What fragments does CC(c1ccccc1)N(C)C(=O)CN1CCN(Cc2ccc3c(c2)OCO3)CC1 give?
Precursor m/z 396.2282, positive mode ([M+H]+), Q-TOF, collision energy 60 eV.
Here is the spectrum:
# Tall
135.045
# Medium
77.039 79.054 105.034
# Short
97.076 105.070
